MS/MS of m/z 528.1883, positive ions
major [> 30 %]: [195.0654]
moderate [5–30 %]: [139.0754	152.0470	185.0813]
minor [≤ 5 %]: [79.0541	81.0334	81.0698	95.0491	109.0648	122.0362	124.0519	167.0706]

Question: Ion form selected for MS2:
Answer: [M+H]+
Question: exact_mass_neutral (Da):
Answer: 527.1791
Question: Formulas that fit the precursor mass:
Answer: C20H29F4N5O5S (-2.9 ppm), C27H29NO10 (+3.6 ppm), C19H30ClF3N7O3P (+4.1 ppm), C17H39ClN3O9PS (-4.3 ppm); 204 CHNOPSFCl formulas within 5 ppm
Question: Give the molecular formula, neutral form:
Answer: C27H29NO10
Question: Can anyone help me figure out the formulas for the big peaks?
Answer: 195.0654 C10H11O4+, 185.0813 C9H13O4+, 167.0706 C9H11O3+, 152.0470 C8H8O3+, 139.0754 C8H11O2+, 124.0519 C7H8O2+, 109.0648 C7H9O+
Question: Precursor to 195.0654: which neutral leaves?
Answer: C17H19NO6
Question: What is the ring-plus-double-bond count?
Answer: 14
Question: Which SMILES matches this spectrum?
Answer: c1(OC)c(OC)cc(C(=O)OCc2cccc(COC(=O)c3cc(OC)c(OC)c(OC)c3)n2)cc1OC
Question: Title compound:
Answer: Pirozadil
Question: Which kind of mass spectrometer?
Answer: Orbitrap ID-X
Question: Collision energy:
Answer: merged NCE 20/30/60
